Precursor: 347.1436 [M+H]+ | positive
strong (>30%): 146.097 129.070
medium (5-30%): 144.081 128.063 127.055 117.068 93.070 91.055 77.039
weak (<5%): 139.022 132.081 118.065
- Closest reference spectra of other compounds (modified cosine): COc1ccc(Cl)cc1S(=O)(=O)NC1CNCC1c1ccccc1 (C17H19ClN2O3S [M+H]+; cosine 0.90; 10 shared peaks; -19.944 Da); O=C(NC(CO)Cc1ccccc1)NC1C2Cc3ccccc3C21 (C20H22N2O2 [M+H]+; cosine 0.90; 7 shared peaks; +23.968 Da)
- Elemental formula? C18H22N2O3S
- Any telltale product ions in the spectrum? 91.055 = benzyl/tropylium; 77.039 = phenyl
- Suggested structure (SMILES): COc1ccc(C)cc1S(=O)(=O)NC1CNCC1c1ccccc1
- MS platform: Bruker timsTOF Pro 2
- Which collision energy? 40 eV
- Collision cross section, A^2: 182.9
